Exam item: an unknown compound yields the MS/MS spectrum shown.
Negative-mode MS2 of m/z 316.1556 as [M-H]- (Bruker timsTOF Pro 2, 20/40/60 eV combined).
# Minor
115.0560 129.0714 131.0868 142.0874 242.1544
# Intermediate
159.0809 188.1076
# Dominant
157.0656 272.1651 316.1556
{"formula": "C18H23NO4", "smiles": "Cc1ccccc1C1CC1C(=O)N(CC(=O)O)C1CCOCC1"}
